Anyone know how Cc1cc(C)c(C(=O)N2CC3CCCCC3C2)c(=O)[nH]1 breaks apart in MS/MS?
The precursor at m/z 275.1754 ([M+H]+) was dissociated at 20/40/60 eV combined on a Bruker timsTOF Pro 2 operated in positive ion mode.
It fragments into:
<mz>150.0557 126.1284 275.1758 94.0658 93.0579 77.0386</mz>
<intensity>100 24 23 20 3 2</intensity>
CCS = 165.1
